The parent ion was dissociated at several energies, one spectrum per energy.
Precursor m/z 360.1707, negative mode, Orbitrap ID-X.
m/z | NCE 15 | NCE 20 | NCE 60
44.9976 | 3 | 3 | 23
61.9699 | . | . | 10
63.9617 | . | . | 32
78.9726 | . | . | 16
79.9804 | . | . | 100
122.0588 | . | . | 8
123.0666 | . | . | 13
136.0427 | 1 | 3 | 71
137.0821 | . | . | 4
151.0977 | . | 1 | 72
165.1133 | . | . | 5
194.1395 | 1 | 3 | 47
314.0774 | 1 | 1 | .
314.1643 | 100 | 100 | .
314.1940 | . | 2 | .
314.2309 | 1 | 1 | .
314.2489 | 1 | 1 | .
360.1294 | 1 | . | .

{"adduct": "[M+HCOO]-", "fragments": "314.1643 C13H24N5O2S-", "formula": "C13H25N5O2S", "smiles": "CCCCS(=O)(=O)NCCNc1cc(NCC)nc(C)n1"}
